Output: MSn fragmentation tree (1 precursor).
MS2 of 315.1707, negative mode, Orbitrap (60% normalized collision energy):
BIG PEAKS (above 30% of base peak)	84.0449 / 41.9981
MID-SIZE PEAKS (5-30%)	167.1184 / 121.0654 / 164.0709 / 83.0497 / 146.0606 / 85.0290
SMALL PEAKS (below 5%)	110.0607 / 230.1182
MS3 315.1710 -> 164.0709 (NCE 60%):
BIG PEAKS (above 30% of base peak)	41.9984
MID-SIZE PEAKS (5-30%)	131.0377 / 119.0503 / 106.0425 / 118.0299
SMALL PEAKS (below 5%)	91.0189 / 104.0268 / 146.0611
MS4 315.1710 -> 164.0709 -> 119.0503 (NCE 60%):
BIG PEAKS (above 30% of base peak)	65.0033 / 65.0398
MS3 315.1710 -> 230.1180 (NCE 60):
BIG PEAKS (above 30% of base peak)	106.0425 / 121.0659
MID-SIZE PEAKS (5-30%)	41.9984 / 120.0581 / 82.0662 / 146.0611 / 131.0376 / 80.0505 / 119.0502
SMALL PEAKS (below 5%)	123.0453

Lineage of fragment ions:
C18H23N2O3- -(C9H13NO)-> C9H10NO2- -(CH3NO)-> C8H7O-
C18H23N2O3- -(C4H7NO)-> C14H16NO2-
ADDUCT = [M-H]-
FORMULA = C18H24N2O3
SMILES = C1CC(NC(=O)C2CC2)CCN1C(=O)c1cc(CC)ccc1O
